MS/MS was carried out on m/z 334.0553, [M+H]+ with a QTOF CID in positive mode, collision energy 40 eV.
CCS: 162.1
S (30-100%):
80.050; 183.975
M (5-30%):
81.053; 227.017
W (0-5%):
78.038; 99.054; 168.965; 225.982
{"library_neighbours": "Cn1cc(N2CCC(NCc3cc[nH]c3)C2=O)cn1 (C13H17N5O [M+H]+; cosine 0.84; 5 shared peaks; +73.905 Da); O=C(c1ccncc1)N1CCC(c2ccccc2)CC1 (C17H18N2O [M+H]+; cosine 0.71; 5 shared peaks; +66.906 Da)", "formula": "C15H16BrN3O", "smiles": "O=C1NCCN(Cc2cc[nH]c2)C1c1ccccc1Br"}
